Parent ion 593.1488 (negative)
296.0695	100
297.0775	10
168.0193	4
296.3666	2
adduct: [2M-H]-
neutral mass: 297.0768
formula: C14H16ClNO4
fragments: 296.0695 C14H15ClNO4-
smiles: Cc1cccc(C(=O)N2CCC(O)(C(=O)O)CC2)c1Cl
instrument: Bruker timsTOF Pro 2
collision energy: 20 eV
